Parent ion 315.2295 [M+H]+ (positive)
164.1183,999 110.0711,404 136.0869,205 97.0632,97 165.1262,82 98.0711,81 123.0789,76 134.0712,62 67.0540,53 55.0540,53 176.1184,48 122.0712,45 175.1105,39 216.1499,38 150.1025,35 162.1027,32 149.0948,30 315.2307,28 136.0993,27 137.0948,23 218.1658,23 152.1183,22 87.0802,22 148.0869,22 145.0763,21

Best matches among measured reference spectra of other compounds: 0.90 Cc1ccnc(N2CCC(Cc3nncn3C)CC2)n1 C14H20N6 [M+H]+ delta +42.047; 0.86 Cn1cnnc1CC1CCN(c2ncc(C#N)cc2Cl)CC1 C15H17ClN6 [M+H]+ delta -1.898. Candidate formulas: C19H29F3 (+0.3 ppm), C17H26N6 (+1.0 ppm), C14H27FN6O (-2.6 ppm), C16H30F4O (-3.4 ppm), C16H31ClN4 (-4.8 ppm). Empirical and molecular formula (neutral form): C17H26N6. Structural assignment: CC(C)Cc1cc(N2CCC(Cc3nncn3C)CC2)ncn1. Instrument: Orbitrap ID-X. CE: NCE 60.
